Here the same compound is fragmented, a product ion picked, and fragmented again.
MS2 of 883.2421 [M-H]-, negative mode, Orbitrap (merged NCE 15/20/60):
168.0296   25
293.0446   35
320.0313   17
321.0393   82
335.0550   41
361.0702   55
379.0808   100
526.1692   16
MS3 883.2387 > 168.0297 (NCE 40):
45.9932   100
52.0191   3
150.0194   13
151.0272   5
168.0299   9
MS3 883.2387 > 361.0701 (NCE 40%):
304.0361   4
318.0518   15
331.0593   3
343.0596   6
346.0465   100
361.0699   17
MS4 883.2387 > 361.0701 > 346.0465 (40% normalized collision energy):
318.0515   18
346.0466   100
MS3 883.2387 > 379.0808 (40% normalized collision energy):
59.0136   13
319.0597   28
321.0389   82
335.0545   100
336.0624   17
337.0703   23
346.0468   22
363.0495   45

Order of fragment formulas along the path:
C41H43N2O20- -(C20H30N2O14)-> C21H13O6- -(CH3)-> C20H10O6-
C41H43N2O20- -(C20H28N2O13)-> C21H15O7-
1. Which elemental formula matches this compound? C41H44N2O20
2. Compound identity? Daun02
3. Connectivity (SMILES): COc1cccc2c1C(=O)c1c(O)c3c(c(O)c1C2=O)CC(O)(C(C)=O)CC3OC1CC(NC(=O)OCc2ccc(OC3OC(CO)C(O)C(O)C3O)c([N+](=O)[O-])c2)C(O)C(C)O1
